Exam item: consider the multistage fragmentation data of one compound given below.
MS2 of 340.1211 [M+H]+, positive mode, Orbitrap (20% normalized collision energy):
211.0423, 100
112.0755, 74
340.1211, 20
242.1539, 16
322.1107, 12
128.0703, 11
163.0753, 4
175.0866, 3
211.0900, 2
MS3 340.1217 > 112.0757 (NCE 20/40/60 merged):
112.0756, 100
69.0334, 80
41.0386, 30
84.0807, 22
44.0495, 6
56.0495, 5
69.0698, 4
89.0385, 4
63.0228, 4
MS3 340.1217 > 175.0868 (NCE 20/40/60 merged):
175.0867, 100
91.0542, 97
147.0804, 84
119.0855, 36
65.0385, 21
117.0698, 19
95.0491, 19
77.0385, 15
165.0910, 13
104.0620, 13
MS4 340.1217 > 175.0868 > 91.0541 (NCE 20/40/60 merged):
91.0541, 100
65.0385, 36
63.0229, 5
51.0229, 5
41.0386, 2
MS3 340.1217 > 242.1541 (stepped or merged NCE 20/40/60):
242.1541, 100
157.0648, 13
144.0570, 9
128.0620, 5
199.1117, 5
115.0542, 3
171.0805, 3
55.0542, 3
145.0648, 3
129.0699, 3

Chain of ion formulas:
C16H22NO5S+ -(C10H12O4S)-> C6H10NO+
Formula: C16H21NO5S
Smiles: CC1C(C(=O)O)CCN1S(=O)(=O)c1ccc2c(c1)CC(C)(C)O2
